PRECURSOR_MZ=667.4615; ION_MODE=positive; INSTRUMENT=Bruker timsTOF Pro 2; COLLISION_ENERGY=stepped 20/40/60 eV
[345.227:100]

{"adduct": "[2M+Na]+", "formula": "C17H30N4O2", "rdbe": "5"}
